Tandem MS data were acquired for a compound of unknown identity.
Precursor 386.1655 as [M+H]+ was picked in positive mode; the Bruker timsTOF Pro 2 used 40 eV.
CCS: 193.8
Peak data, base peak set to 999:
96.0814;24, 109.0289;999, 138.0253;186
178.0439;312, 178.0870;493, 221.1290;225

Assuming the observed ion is [M+H]+, M is 386.1655 - 1.0073 = 385.1582 Da.
Filtering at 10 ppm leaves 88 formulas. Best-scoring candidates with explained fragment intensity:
C19H23N5O2S +2.5 ppm, 100%
C15H23N5O7 -4.0 ppm, 100%
C14H24ClN9S +4.8 ppm, 100%
Fragment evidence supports C19H23N5O2S and C15H23N5O7 equally; accepted formula C19H23N5O2S at +2.5 ppm with RDBE 11.
Formulas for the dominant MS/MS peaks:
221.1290 C12H17N2O2+, loss of C7H7N3S
178.0870 C10H12NO2+, loss of C9H12N4S
178.0439 C8H8N3S+, loss of C11H16N2O2
138.0253 C6H6N2S+, loss of C13H18N3O2
109.0289 C6H5O2+, loss of C13H19N5S
Q: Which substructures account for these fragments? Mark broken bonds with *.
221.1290 *CN1CCC(NC(=O)c2ccoc2C)CC1
178.0439 *Cc1nc(-c2cnn(C)c2)cs1
109.0289 *C(=O)c1ccoc1C
Structure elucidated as Cc1occc1C(=O)NC1CCN(Cc2nc(-c3cnn(C)c3)cs2)CC1; its formula is C19H23N5O2S.
